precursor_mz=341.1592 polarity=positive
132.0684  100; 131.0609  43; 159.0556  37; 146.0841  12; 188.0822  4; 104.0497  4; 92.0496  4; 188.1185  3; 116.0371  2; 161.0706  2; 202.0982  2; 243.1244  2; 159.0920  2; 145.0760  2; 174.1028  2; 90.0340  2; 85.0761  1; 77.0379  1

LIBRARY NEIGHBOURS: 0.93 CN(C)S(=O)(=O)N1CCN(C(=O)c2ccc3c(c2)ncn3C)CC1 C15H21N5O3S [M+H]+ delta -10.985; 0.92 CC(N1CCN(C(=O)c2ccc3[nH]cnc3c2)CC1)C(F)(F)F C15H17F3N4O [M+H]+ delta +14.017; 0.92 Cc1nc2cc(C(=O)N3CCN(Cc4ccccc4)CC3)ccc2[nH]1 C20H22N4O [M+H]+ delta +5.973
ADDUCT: [M+H]+
NEUTRAL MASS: 340.1511
CANDIDATE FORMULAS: C13H29ClN4S2 (-0.9 ppm), C16H19F3N4O (+2.4 ppm), C18H22F2O4 (+9.7 ppm); 49 CHNOPSFCl formulas within 10 ppm
FORMULA: C16H19F3N4O
SMILES: C1CN(C(C)C(F)(F)F)CCN1C(=O)c1ccc2c(c1)ncn2C
INSTRUMENT: Bruker timsTOF Pro 2
COLLISION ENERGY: 60 eV
CCS: 186.3
